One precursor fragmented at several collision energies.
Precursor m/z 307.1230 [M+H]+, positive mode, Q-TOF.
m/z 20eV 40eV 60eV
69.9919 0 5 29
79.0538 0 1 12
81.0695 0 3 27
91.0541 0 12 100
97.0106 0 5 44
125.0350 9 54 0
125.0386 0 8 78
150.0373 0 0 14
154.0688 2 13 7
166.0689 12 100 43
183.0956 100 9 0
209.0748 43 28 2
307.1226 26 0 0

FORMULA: C14H18N4O2S
SMILES: Cc1cc(NC(=O)NCC2CCCc3sc(C)nc32)no1
